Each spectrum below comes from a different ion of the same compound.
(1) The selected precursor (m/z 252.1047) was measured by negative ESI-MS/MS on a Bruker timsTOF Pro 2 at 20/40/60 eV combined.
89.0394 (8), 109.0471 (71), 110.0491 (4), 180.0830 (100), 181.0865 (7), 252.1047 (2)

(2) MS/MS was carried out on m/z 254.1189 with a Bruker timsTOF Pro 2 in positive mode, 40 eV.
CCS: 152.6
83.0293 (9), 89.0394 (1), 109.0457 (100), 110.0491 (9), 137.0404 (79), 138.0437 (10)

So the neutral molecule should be 253.1120 from 252.1047 as [M-H]-; 253.1116 from 254.1189 as [M+H]+.
Formula	C13H16FNO3
Fragments	from the [M-H]- precursor, 180.0830 C10H11FNO-, 109.0471 C7H6F-, 89.0394 C7H5-
Smiles	CCN(CCC(=O)O)C(=O)c1cc(F)ccc1C
